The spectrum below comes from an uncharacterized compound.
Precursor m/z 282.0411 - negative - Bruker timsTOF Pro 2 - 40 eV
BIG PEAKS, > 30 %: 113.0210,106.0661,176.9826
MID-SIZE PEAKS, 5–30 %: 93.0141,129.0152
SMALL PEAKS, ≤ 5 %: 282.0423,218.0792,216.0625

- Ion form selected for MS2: [M-H]-
- Neutral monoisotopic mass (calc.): 283.0479
- Any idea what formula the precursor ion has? C13H10F2NO2S-
- Assigned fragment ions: 176.9826 C6H3F2O2S-, 113.0210 C6H3F2-, 106.0661 C7H8N-, 93.0141 C6H2F-
- What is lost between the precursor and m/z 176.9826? C7H7N
- Chemical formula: C13H11F2NO2S
- Write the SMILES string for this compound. Cc1ccccc1NS(=O)(=O)c1ccc(F)c(F)c1
